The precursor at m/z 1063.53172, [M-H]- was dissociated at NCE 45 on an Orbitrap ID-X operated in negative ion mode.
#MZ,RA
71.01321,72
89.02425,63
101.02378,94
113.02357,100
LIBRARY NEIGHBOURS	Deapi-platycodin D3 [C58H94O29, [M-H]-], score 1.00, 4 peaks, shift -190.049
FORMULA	C51H84O23
FRAGMENTS	101.02378 C4H5O3-; 89.02425 C3H5O3-; 71.01321 C3H3O2-
CLASS	Lipids and lipid-like molecules / Steroids and steroid derivatives
GROUPS	alcohol, glycoside, steroid-type tetracycle
NAME	Protogracillin
SMILES	CC(CCC1(O)OC2CC3C4CC=C5CC(OC6OC(CO)C(O)C(OC7OC(CO)C(O)C(O)C7O)C6OC6OC(C)C(O)C(O)C6O)CCC5(C)C4CCC3(C)C2C1C)COC1OC(CO)C(O)C(O)C1O
